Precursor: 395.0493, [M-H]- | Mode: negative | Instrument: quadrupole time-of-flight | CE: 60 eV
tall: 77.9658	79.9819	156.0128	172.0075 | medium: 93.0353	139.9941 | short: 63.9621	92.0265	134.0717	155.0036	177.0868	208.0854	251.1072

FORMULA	C15H16N4O5S2
SMILES	c1cc(C)oc1-c1n[nH]c(NS(=O)(=O)c2ccc(S(N)(=O)=O)cc2)c1C
